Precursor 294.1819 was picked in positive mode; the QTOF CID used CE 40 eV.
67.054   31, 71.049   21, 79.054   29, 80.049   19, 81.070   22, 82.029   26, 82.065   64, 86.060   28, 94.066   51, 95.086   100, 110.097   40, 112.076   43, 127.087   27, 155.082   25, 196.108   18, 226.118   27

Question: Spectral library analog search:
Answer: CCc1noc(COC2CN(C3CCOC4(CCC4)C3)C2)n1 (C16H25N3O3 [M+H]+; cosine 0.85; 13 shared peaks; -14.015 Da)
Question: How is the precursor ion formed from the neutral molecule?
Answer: [M+H]+
Question: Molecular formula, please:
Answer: C15H23N3O3
Question: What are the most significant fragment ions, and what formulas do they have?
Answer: 112.076 C6H10NO+; 110.097 C7H12N+; 95.086 C7H11+; 94.066 C6H8N+; 86.060 C4H8NO+; 82.065 C5H8N+; 79.054 C6H7+; 67.054 C5H7+
Question: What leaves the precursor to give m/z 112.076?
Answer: C9H14N2O2
Question: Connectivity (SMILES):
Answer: Cc1noc(COC2CN(C3CCOC4(CCC4)C3)C2)n1
